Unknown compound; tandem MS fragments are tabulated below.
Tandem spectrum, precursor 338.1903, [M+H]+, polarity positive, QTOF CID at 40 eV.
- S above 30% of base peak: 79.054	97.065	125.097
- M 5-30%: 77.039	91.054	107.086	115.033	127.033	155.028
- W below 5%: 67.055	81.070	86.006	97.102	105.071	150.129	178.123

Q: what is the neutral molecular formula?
C17H27N3O2S
Can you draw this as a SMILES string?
CCOC1CC(N(C)CC(=O)N(C)c2nccs2)C12CCCC2
